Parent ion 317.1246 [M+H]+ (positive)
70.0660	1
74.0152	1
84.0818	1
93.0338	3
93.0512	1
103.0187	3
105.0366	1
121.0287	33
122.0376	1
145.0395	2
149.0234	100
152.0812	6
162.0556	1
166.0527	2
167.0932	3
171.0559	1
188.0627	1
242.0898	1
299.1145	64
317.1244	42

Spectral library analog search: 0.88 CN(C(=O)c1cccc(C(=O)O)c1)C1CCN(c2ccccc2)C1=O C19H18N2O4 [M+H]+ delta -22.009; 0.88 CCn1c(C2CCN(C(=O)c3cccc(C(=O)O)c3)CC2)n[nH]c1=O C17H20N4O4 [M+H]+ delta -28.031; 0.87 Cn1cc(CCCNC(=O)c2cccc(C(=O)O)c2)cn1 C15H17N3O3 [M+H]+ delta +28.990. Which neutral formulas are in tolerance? C15H16N4O4 (+0.5 ppm), C11H12N10O2 (+9.0 ppm), C18H18ClFN2 (+9.7 ppm); 50 CHNOPSFCl formulas within 10 ppm. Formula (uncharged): C15H16N4O4. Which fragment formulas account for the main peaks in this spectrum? 299.1145 C15H15N4O3+; 167.0932 C7H11N4O+; 152.0812 C7H10N3O+; 149.0234 C8H5O3+; 121.0287 C7H5O2+; 103.0187 C7H3O+; 93.0338 C6H5O+. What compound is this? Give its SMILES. O=C(O)c1ccc(C(=O)N2CCCCC2c2nc(=O)[nH][nH]2)cc1. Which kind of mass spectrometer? Bruker timsTOF Pro 2. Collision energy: stepped 20/40/60 eV. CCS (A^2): 173.7.
